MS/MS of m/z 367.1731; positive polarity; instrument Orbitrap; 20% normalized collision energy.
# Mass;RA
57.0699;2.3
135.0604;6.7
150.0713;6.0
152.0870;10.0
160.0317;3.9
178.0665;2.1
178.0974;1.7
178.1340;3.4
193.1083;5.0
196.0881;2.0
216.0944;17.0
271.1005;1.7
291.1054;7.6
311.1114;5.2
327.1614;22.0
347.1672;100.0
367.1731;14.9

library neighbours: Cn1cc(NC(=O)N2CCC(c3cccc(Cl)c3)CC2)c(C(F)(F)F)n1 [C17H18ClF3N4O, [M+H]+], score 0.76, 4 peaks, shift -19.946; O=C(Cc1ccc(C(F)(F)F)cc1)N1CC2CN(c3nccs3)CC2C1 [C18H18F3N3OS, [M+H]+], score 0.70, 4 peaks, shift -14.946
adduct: [M+H]+
neutral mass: 366.1667
candidate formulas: C16H26N6S2 (-0.6 ppm), C18H21F3N4O (-2.5 ppm), C10H23ClF4N8 (-3.3 ppm), C13H27FN6OS2 (-3.7 ppm); 35 CHNOPSFCl formulas within 5 ppm
formula: C18H21F3N4O
fragments: 347.1672 C18H21F2N4O+, 327.1614 C18H20FN4O+, 216.0944 C9H12F2N3O+
groups: urea, benzene ring, pyrazole, aryl fluoride
smiles: CC(C)Cn1ncc(NC(=O)N2CCc3cc(F)ccc3C2)c1C(F)F
